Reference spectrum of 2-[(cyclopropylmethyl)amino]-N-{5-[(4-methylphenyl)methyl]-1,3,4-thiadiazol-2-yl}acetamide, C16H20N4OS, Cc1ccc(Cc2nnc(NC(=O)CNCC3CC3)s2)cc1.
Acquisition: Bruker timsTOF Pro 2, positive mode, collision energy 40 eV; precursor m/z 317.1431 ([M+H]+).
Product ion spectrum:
206.075 1.00 "C10H12N3S+", 105.071 0.23 "C8H9+", 114.013 0.17 "C3H4N3S+", 84.082 0.11 "C5H10N+", 75.002 0.06, 189.049 0.02 "C10H9N2S+", 260.123 0.02
